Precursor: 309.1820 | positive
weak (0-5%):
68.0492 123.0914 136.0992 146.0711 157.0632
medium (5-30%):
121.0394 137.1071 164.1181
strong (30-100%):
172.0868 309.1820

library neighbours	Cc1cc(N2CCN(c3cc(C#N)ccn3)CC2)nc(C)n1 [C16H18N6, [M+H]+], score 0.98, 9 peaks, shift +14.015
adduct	[M+H]+
candidate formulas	C13H25FN2O5 (-0.1 ppm), C17H20N6 (-0.7 ppm), C14H29O5P (-1.7 ppm), C16H24N2O4 (+3.6 ppm), C14H26F2N2OS (+4.3 ppm); 12 CHNOPSFCl formulas within 5 ppm
formula	C17H20N6
fragments	172.0868 C10H10N3+; 164.1181 C9H14N3+; 157.0632 C9H7N3+; 146.0711 C8H8N3+; 123.0914 C7H11N2+
rdbe	11
smiles	CCc1cc(N2CCN(c3cc(C#N)ccn3)CC2)nc(C)n1
instrument	Orbitrap ID-X
collision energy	stepped or merged NCE 20/45/60
